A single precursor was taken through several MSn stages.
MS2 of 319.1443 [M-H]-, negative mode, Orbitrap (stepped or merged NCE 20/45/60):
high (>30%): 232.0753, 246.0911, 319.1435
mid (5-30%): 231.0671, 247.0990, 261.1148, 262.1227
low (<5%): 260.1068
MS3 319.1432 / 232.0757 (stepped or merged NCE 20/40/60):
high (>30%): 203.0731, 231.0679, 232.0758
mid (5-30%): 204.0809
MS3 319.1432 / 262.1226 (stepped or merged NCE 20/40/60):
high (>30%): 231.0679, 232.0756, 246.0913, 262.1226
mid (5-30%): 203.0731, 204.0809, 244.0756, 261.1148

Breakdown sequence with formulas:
C20H19N2O2-, minus C4H9NO gives C16H10NO-
C20H19N2O2-, minus C2H3NO gives C18H16NO-
{"formula": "C20H20N2O2", "smiles": "COc1cccc(-c2[nH]c3ccccc3c2C2CCC(=O)N2C)c1"}
